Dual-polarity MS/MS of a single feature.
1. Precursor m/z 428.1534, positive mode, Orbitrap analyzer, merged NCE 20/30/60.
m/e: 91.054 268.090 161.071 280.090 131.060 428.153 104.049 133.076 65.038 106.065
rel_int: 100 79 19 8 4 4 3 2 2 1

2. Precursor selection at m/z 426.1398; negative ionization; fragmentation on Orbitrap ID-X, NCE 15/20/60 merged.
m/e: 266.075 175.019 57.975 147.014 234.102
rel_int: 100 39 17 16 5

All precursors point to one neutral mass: 427.1461 from 428.1534 as [M+H]+, 427.1471 from 426.1398 as [M-H]-.
1. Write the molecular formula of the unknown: C24H21N5OS
2. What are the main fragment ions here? from the [M-H]- precursor, 266.075 C15H12N3S-
3. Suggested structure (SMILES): c1(CSc2nnc(-c3ccccc3)n2Cc2ccccc2)c(C)[nH]c(=O)c(C#N)c1C
